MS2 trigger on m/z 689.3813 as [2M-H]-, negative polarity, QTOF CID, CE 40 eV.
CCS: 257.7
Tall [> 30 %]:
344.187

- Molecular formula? C20H27NO4
- Which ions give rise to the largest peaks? 344.187 C20H26NO4-
